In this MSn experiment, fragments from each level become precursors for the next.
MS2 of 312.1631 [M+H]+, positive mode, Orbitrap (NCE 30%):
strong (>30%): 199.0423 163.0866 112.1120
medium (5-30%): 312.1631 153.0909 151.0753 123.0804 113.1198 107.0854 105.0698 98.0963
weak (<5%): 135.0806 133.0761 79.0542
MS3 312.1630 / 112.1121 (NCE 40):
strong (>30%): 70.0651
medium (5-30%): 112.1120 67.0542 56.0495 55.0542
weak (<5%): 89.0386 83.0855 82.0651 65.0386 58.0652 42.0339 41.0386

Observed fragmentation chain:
C16H26NO3S+, minus C9H12O3S gives C7H14N+
{"formula": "C16H25NO3S", "smiles": "COc1c(C)cc(S(=O)(=O)N2CC(C)CC(C)C2)cc1C", "name": "1-[(4-methoxy-3,5-dimethylphenyl)sulfonyl]-3,5-dimethylpiperidine"}
